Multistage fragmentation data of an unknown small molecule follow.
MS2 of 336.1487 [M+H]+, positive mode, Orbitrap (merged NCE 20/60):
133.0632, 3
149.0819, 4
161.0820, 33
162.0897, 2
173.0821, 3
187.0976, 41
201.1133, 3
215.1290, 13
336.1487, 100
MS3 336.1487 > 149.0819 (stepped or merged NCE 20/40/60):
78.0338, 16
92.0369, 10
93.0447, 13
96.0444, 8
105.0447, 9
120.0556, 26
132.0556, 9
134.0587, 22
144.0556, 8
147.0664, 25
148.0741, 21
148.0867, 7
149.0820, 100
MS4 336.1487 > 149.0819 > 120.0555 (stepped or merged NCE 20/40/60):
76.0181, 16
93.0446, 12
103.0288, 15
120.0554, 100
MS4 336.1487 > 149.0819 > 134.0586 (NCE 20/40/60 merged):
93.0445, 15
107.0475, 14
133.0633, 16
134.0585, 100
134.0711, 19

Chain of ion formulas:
C15H22N5O2S+ -(C8H13NO2S)-> C7H9N4+ -(CH3N)-> C6H6N3+
C15H22N5O2S+ -(C8H13NO2S)-> C7H9N4+ -(CH3)-> C6H6N4+
{"formula": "C15H21N5O2S", "smiles": "Cn1c(N2CCCC(NS(=O)(=O)C3CC3)C2)nc2cccnc21"}
